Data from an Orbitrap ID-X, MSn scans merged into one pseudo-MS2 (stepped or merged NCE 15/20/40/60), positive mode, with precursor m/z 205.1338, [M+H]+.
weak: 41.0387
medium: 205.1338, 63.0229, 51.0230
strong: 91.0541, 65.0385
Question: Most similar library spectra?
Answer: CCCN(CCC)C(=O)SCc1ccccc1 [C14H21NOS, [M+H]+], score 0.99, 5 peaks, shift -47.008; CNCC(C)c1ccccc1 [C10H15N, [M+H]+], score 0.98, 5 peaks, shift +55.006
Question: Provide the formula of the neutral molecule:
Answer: C12H16N2O
Question: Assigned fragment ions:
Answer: 91.0541 C7H7+, 65.0385 C5H5+, 63.0229 C5H3+, 51.0230 C4H3+
Question: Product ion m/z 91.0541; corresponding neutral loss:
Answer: C5H10N2O
Question: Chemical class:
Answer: Benzenoids / Benzene and substituted derivatives
Question: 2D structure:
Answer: NCC1CC(=O)N(Cc2ccccc2)C1
Question: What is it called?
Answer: Nebracetam
